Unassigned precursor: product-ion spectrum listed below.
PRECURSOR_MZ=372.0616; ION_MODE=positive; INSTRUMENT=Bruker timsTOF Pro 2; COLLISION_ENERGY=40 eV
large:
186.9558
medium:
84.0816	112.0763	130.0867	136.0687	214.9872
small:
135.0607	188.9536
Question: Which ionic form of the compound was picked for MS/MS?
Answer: [M+H]+
Question: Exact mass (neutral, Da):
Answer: 371.0532
Question: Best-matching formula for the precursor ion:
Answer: C16H20BrFNO3+
Question: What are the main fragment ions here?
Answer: 186.9558 C7H5BrF+; 112.0763 C6H10NO+; 84.0816 C5H10N+
Question: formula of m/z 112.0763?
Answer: C6H10NO+
Question: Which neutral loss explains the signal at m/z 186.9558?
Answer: C9H15NO3
Question: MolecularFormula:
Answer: C16H19BrFNO3
Question: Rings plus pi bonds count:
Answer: 7
Question: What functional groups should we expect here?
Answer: carboxylic acid, amide, benzene ring, pyrrolidine, aryl fluoride, aryl bromide
Question: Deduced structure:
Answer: CC(Cc1ccc(F)c(Br)c1)C(=O)N1CCC(C)(C(=O)O)C1
